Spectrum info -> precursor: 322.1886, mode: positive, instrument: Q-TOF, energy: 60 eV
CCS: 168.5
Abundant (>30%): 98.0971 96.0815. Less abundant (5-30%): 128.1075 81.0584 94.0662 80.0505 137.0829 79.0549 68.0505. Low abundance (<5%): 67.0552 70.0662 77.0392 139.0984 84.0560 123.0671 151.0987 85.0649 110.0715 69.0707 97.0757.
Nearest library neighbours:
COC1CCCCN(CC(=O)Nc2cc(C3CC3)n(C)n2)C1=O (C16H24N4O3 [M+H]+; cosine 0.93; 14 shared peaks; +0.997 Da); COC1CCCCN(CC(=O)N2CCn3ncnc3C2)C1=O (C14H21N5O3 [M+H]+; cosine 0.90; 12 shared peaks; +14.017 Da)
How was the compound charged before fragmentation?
[M+H]+
Neutral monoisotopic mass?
321.1801
Formula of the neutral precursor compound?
C15H23N5O3
Equivalents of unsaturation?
7
Top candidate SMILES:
COC1CCCCN(CC(=O)N2CCn3nc(C)nc3C2)C1=O
